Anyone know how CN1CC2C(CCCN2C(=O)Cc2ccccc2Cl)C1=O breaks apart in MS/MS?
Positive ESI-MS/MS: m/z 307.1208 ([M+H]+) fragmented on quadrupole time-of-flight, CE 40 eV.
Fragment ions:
84.081 3 C5H10N+
89.039 2 C7H5+
96.045 2 C5H6NO+
96.081 5 C6H10N+
110.061 2 C6H8NO+
124.076 5 C7H10NO+
125.016 100 C7H6Cl+
126.092 9 C7H12NO+
138.092 10 C8H12NO+
155.118 44 C8H15N2O+
CCS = 169.1
